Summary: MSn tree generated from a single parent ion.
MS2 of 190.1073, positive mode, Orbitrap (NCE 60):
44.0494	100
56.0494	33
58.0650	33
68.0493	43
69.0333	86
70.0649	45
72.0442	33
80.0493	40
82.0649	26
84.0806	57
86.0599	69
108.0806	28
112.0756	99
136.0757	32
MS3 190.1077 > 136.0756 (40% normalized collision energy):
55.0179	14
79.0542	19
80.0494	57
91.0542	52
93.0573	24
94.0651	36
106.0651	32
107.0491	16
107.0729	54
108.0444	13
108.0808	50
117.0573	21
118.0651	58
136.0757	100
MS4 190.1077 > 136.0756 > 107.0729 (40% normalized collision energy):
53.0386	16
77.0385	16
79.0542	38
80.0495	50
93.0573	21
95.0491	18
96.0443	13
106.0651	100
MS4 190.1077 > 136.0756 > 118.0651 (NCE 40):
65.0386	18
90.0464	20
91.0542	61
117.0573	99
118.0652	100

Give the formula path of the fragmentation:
C8H16NO4+ -(H6O3)-> C8H10NO+ -(CHO)-> C7H9N+
C8H16NO4+ -(H6O3)-> C8H10NO+ -(H2O)-> C8H8N+
ADDUCT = [M+H]+
FORMULA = C8H15NO4
CLASS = Indolizidines
NP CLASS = Alkaloids / Lysine alkaloids / Indolizidine alkaloids
SMILES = OC1CN2CCC(O)C2C(O)C1O
NAME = castanospermine
MAIN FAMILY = Fabaceae
